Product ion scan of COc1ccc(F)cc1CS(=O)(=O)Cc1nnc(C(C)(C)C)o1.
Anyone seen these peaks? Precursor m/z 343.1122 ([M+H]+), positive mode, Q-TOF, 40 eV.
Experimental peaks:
>30%: 109.0456 [C7H6F+]; 139.0563 [C8H8FO+]
5-30%: 247.1254; 111.0614 [C7H8F+]; 140.0952 [C7H12N2O+]; 83.0305 [C5H4F+]
<5%: 191.0622; 137.0521
